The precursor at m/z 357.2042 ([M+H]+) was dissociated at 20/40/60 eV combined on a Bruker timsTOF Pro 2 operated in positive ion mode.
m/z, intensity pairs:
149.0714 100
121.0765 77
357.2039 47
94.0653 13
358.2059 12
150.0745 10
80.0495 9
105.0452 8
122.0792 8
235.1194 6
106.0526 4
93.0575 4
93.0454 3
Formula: C18H24N6O2
Smiles: CN(C)c1nc(O)cc(C2CCN(C(=O)c3cnn(C)c3C3CC3)C2)n1
Name: 6-[1-(5-cyclopropyl-1-methyl-1H-pyrazole-4-carbonyl)pyrrolidin-3-yl]-2-(dimethylamino)pyrimidin-4-ol
